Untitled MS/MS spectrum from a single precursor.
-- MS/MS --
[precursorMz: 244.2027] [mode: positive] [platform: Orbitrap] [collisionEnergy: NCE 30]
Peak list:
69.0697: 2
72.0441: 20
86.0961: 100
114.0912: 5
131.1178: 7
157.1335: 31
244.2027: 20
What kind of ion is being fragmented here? [M+H]+
Provide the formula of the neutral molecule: C12H25N3O2
Propose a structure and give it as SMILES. CCC(C)C(N)C(=O)NCCN1CCOCC1
